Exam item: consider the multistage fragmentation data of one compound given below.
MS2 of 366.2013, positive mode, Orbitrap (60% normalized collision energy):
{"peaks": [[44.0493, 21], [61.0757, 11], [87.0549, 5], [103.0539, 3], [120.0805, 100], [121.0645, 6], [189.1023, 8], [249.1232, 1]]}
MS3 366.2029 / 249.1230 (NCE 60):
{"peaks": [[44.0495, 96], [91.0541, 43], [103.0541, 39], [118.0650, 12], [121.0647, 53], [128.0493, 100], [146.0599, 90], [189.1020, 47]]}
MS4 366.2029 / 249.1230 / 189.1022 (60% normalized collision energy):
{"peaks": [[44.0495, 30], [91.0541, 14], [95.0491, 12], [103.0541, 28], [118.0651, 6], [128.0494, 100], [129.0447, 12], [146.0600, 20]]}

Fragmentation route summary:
C18H28N3O5+, minus C5H11NO2 gives C13H17N2O3+, minus C2H4O2 gives C11H13N2O+
What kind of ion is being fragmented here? [M+H]+. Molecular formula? C18H27N3O5. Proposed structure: COC(=O)C(Cc1ccccc1)NC(=O)NCCNC(=O)OC(C)(C)C.
